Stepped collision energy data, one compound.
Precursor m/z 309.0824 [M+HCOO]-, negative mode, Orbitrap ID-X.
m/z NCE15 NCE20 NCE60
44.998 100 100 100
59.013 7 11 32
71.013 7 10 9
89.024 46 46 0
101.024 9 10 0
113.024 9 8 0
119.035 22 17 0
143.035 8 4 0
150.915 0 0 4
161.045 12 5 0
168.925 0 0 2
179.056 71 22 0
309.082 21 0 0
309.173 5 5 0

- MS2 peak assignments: 179.056 C6H11O6-, 161.045 C6H9O5-, 119.035 C4H7O4-, 101.024 C4H5O3-, 89.024 C3H5O3-, 59.013 C2H3O2-, 44.998 CHO2-
- Neutral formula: C10H16O8
- How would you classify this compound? Carbohydrates and carbohydrate conjugates
- Write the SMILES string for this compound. O=C1CC(OC2OC(CO)C(O)C(O)C2O)CO1
- Identify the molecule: Kinsenoside
- Known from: Anoectochilus formosanus, Goodyera schlechtendaliana, Anoectochilus koshunensis and others
